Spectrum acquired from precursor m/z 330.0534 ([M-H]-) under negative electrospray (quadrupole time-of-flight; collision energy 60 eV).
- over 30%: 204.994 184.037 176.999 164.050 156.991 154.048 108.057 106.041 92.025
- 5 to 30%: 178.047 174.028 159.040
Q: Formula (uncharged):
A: C13H12F3N3O2S
Q: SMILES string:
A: Cc1ccnc(NS(=O)(=O)c2ccc(C(F)(F)F)cc2C)n1
